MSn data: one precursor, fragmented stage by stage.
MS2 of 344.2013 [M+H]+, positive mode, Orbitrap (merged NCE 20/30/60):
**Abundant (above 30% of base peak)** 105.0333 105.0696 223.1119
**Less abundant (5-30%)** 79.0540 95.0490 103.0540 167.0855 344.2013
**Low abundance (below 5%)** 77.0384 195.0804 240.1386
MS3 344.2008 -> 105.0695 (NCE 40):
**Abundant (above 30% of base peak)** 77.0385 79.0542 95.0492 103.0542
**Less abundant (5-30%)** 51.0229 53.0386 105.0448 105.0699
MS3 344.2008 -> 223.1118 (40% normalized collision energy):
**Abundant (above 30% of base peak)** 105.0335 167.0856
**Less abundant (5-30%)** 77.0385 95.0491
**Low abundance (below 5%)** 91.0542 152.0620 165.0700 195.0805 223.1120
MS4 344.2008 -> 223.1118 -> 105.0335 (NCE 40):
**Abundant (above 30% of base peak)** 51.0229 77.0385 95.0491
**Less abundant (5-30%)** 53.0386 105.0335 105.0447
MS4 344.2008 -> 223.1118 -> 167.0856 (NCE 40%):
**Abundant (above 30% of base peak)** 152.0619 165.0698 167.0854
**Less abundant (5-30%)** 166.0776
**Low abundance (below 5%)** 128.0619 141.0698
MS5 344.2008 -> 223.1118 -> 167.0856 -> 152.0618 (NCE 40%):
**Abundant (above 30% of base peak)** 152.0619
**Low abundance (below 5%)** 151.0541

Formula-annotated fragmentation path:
C24H26NO+ -(C16H17NO)-> C8H9+
C24H26NO+ -(C8H11N)-> C16H15O+ -(C9H10)-> C7H5O+
C24H26NO+ -(C8H11N)-> C16H15O+ -(C3H4O)-> C13H11+ -(CH3)-> C12H8+
1. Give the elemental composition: C24H25NO
2. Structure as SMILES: CC(c1ccccc1)N1CCC1C(O)(c1ccccc1)c1ccccc1
